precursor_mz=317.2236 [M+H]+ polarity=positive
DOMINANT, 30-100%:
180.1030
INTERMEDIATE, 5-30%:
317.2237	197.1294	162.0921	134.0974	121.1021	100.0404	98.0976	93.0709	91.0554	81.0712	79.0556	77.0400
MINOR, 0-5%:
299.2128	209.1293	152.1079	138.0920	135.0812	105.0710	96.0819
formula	C19H28N2O2
precursor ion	C19H29N2O2+
fragments	197.1294 C10H17N2O2+, 180.1030 C10H14NO2+, 121.1021 C9H13+, 93.0709 C7H9+, 79.0556 C6H7+
smiles	CC(C)(C)c1cnc(CCC(=O)N2CC3(CCC3)C2C2CC2)o1
name	3-(5-tert-butyl-1,3-oxazol-2-yl)-1-{1-cyclopropyl-2-azaspiro[3.3]heptan-2-yl}propan-1-one
instrument	Bruker timsTOF Pro 2
collision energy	stepped 20/40/60 eV
